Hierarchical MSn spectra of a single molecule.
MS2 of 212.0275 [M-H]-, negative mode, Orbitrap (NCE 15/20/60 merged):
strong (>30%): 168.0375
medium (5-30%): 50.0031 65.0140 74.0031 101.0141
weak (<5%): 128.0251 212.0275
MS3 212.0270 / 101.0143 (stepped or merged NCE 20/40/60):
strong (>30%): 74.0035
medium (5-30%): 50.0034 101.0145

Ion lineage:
C8H4F2N3O2-, minus C2H3F2NO2 gives C6HN2-
Candidate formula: C8H5F2N3O2. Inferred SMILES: n1c(C(=O)O)cc2nc(C(F)F)ccn12. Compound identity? 5-(DIFLUOROMETHYL)PYRAZOLO[1,5-A]PYRIMIDINE-2-CARBOXYLIC ACID.
